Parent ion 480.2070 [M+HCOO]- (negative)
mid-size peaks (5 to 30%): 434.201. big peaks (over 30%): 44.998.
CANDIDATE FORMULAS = C22H31FN3O3P (+0.2 ppm), C24H29N5OS (-1.1 ppm), C25H35Cl2NO (-1.8 ppm), C16H28ClF2N9O (+3.3 ppm); 60 CHNOPSFCl formulas within 5 ppm
FORMULA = C24H29N5OS
PRECURSOR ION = C25H30N5O3S-
FRAGMENTS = 434.201 C24H28N5OS-
SMILES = CN1CCC(NC(=O)C2CCN(c3nc4ccc(-c5ccccc5)nc4s3)CC2)CC1
NAME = N-(1-METHYLPIPERIDIN-4-YL)-1-{5-PHENYL-[1,3]THIAZOLO[5,4-B]PYRIDIN-2-YL}PIPERIDINE-4-CARBOXAMIDE
INSTRUMENT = Orbitrap ID-X
COLLISION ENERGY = 15% (normalized)
